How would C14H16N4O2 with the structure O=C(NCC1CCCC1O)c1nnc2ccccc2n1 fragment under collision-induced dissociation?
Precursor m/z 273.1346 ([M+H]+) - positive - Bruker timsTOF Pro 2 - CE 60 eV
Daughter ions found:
```text
74.0154 72
75.0232 375
76.0182 125
77.0385 81
79.0545 159
81.0699 110
102.0342 999
130.0402 129
```
